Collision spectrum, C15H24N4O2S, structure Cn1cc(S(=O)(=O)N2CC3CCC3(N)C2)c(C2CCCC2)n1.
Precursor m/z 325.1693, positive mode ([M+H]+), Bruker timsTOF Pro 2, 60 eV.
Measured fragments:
71.0606 56
92.0496 45 C6H6N+
95.0608 51 C5H7N2+
133.0761 85 C8H9N2+
136.0220 64
141.0482 53 C6H9N2S+
148.0220 73
151.0328 100 C7H7N2S+
